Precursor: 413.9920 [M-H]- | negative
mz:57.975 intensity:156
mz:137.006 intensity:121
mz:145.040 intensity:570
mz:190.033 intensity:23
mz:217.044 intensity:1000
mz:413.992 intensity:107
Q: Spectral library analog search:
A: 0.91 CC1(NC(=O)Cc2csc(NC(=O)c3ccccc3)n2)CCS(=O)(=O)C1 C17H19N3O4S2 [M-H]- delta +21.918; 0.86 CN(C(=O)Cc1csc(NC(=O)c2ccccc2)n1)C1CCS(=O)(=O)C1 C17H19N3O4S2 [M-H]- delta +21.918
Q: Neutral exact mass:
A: 414.9990
Q: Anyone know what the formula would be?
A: C18H14BrN3O2S
Q: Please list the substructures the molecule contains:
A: amide; benzene ring; thiazole; aryl bromide
Q: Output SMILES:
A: O=C(Cc1csc(NC(=O)c2ccccc2)n1)Nc1cccc(Br)c1
Q: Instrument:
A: Orbitrap ID-X
Q: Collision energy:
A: stepped or merged NCE 20/30/60
